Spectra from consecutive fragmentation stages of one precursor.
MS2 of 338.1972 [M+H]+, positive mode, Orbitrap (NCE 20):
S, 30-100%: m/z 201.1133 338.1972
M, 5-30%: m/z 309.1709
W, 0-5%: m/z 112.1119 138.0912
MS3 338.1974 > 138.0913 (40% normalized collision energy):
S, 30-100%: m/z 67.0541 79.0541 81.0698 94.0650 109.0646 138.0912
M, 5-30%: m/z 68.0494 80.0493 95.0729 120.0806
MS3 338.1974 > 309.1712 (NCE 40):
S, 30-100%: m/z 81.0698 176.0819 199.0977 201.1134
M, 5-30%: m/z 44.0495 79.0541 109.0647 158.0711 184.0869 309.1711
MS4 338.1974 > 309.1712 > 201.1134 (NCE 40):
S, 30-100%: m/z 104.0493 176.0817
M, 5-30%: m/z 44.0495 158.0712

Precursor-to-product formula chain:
C19H24N5O+ -(C11H12N4)-> C8H12NO+
C19H24N5O+ -(CH3N)-> C18H21N4O+ -(C7H8O)-> C11H13N4+
What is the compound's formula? C19H23N5O
What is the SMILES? n1nc(-c2ccccc2)n2c1CN(C(=O)C1CC13CCNCC3)CC2
